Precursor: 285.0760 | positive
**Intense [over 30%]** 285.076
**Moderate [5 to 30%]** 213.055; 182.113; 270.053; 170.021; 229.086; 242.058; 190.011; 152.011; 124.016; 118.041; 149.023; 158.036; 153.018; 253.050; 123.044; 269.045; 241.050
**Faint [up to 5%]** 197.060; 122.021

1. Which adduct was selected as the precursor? [M+H]+
2. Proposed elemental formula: C16H12O5
3. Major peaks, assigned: 270.053 C15H10O5+, 242.058 C14H10O4+, 118.041 C8H6O+
4. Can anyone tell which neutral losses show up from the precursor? CH3 (a methyl radical) to 270.053
5. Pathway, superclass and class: Shikimates and Phenylpropanoids / Isoflavonoids
6. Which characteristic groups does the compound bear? phenol; methoxy; benzene ring
7. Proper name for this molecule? biochanin A
8. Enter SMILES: c1c(O)cc2occ(-c3ccc(OC)cc3)c(=O)c2c1O
9. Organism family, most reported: Fabaceae
10. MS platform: Orbitrap ID-X
11. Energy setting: NCE 20/45/60 merged
